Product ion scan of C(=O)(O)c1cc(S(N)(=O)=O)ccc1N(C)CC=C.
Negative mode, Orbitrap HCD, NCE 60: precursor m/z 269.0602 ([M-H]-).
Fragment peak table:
61.9701:18 [NOS-] 63.9619:7 [O2S-] 79.9806:100 [H2NO2S-] 139.9932:5 [C6H4O2S-] 156.0119:12 [C6H6NO2S-]
